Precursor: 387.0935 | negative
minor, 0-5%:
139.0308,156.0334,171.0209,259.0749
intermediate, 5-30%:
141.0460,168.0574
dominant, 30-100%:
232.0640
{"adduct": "[M-H]-", "candidate_formulas": "C18H17FN4O3S (+0.6 ppm), C11H23ClFN6O2PS (-1.4 ppm), C11H14F2N10O2S (+4.6 ppm), C14H18F5N2O3P (+8.4 ppm), C16H25N2O3PS2 (-9.4 ppm); 169 CHNOPSFCl formulas within 10 ppm", "formula": "C18H17FN4O3S", "precursor_ion": "C18H16FN4O3S-", "fragments": "141.0460 C9H5N2-", "groups": "amide, sulfonamide, benzene ring, pyrazole, aryl fluoride", "smiles": "CN(C)S(=O)(=O)c1ccc(F)c(NC(=O)c2cnn(-c3ccccc3)c2)c1", "instrument": "Bruker timsTOF Pro 2", "collision_energy": "60 eV", "ccs": "199.6"}
